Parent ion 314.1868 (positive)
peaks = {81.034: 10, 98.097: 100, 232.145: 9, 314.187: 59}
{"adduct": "[M+H]+", "formula": "C18H23N3O2", "fragments": "232.145 C13H18N3O+; 98.097 C6H12N+; 81.034 C5H5O+", "smiles": "CC1CCN(CC(=O)N(Cc2cccnc2)Cc2ccco2)C1", "name": "N-[(furan-2-yl)methyl]-2-(3-methylpyrrolidin-1-yl)-N-[(pyridin-3-yl)methyl]acetamide", "instrument": "Bruker timsTOF Pro 2", "collision_energy": "20 eV", "ccs": "177.5"}
